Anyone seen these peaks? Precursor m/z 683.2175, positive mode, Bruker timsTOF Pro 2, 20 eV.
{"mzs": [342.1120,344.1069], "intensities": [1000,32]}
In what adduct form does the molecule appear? [2M+H]+. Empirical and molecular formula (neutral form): C14H19N3O5S.
